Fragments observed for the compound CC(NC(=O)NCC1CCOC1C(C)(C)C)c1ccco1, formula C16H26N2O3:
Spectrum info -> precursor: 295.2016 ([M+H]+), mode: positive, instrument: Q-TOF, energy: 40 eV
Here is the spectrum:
Mass | norm. int. | Annotation
65.0390 | 29 | C5H5+
67.0544 | 100 | C5H7+
81.0701 | 78 | C6H9+
85.0643 | 28 | C5H9O+
95.0498 | 999 | C6H7O+
97.1019 | 39 | C7H13+
123.1179 | 61 | C9H15+
137.0707 | 23 | C7H9N2O+
158.1543 | 86 | C9H20NO+
